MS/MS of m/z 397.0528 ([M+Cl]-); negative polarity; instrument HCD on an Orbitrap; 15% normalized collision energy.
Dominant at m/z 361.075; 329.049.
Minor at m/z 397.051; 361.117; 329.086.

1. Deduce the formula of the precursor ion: C18H16Cl2FN2O3-
2. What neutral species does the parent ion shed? ClH (hydrogen chloride) to 361.075
3. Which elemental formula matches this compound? C18H16ClFN2O3
4. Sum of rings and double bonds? 11
5. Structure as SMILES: COC(=O)N1CCc2ccccc2C1C(=O)Nc1ccc(F)c(Cl)c1
